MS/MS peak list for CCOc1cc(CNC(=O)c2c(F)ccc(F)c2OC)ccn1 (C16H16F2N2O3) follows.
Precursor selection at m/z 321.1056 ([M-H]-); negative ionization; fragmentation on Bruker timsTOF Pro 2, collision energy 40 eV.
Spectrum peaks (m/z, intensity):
Big peaks, 30-100%: 93.014, 113.020
Mid-size peaks, 5-30%: 73.009, 129.016, 143.031
CCS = 177.0
